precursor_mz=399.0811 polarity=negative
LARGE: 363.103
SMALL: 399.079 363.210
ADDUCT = [M+Cl]-
FORMULA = C15H17FN6O2S
PRECURSOR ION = C15H17ClFN6O2S-
CLASS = Bipyridines and oligopyridines
SMILES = CC(C)(C)NS(=O)(=O)c1cncc(-c2cc(F)c3nc(N)nn3c2)c1
INSTRUMENT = Orbitrap ID-X
COLLISION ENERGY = NCE 15%
